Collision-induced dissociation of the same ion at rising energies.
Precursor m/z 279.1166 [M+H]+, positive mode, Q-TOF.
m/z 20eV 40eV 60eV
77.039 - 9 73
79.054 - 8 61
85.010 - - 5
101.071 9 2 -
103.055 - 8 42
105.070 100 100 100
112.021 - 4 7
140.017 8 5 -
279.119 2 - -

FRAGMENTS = 105.070 C8H9+; 103.055 C8H7+; 79.054 C6H7+; 77.039 C6H5+
FORMULA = C14H18N2O2S
SMILES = Cc1cccc(CSCC(=O)N2CCNC(=O)C2)c1
